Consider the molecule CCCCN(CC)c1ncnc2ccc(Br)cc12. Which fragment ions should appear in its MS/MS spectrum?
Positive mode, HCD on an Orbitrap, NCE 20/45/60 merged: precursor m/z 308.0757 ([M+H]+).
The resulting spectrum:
0-5% at m/z 280.045 [C12H15BrN3+].
5-30% at m/z 206.955 [C8H4BrN2+].
30-100% at m/z 223.982 [C8H7BrN3+], 252.013 [C10H11BrN3+], 308.076 [C14H19BrN3+].
